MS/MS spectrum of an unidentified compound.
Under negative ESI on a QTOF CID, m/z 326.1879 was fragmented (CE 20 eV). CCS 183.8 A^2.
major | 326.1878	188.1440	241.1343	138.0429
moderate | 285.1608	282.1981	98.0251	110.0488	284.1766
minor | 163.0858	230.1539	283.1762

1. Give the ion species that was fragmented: [M-H]-
2. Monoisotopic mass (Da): 327.1947
3. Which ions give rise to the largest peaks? 285.1608 C17H21N2O2-; 282.1981 C18H24N3-; 188.1440 C13H18N-; 138.0429 C6H6N2O2-; 110.0488 C5H6N2O-
4. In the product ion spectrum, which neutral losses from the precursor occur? C2H3N (acetonitrile) to 285.1608
5. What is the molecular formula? C19H25N3O2
6. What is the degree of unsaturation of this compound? 9
7. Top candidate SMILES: Cc1noc(C)c1NC(=O)N1CCCC(C)(c2ccccc2)CC1
